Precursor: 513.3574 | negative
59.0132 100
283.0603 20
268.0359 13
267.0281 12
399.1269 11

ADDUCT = [M-H]-
FORMULA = C32H50O5
FRAGMENTS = 59.0132 C2H3O2-
SMILES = CC(=O)OC1CCC2(C)C(CCC3(C)C2C(O)C=C2C4C(C)C(C)CCC4(C)CCC23C)C1(C)C(=O)O
NAME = 3-O-acetyl-11-hydroxy-beta-boswellic acid
REPORTED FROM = Boswellia sacra
INSTRUMENT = Orbitrap ID-X
COLLISION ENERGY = merged NCE 20/30/60
